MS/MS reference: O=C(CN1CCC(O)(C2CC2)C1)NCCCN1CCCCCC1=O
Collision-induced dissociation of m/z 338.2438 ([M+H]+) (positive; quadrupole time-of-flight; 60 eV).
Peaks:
abundant (above 30% of base peak): 122.0967. less abundant (5-30%): 77.0392, 80.0501, 91.0546, 93.0703, 94.0671, 98.0966, 126.0917.
